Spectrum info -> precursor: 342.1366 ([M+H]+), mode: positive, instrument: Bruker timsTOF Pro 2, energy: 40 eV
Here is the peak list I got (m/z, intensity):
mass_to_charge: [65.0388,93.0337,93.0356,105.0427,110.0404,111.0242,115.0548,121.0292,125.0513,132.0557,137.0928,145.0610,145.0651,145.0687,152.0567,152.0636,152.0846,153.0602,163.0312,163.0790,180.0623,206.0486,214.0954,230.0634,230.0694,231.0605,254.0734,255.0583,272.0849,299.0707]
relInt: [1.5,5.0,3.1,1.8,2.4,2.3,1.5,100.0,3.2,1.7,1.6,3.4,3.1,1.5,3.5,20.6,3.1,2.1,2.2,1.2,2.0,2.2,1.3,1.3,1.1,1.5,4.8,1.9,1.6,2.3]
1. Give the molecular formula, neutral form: C17H16FN5O2
2. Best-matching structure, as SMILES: CC(C)Oc1ccccc1C(=O)Nc1cc(-n2cnnn2)ccc1F
